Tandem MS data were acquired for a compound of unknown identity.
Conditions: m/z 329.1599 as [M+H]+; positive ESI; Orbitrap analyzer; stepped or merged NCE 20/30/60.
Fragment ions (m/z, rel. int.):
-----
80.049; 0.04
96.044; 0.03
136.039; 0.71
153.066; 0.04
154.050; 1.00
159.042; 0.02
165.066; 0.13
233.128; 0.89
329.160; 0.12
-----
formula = C17H20N4O3
smiles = Cn1cccc(C(=O)N2CCC(COc3ncccn3)CC2)c1=O
